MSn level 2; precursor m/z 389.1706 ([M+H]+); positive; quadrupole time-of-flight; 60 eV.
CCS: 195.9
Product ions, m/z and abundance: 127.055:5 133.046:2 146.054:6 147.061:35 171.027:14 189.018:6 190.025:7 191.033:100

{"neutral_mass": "388.1621", "precursor_ion": "C21H26FN2O2S+", "formula": "C21H25FN2O2S", "rdbe": "10", "groups": "amide; tertiary amine; benzene ring; morpholine; thiophene; aryl fluoride", "smiles": "O=C(CN1CCOC2CCCCC21)NC(c1ccc(F)cc1)c1cccs1"}
